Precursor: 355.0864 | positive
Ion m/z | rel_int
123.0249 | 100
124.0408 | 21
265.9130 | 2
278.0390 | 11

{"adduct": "[M+NH4]+", "neutral_mass": "337.0517", "formula": "C16H13ClFNO4", "smiles": "COC(=O)COc1ccc(NC(=O)c2ccccc2F)cc1Cl", "instrument": "Bruker timsTOF Pro 2", "collision_energy": "20/40 eV combined", "ccs": "249.7"}
